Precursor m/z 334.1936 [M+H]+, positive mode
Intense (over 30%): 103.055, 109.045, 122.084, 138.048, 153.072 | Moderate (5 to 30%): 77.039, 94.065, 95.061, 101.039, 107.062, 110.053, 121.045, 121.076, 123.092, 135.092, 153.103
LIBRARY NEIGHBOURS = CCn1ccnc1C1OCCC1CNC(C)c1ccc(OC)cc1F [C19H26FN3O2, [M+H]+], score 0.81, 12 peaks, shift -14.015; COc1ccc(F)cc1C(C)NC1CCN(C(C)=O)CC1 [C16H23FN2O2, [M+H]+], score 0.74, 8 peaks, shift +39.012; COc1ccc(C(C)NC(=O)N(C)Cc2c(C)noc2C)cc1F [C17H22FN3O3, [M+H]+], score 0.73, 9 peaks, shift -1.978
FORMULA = C18H24FN3O2
SMILES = COc1ccc(CCNCC2CCOC2c2ccnn2C)cc1F
INSTRUMENT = Bruker timsTOF Pro 2
COLLISION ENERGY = 60 eV
CCS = 176.2
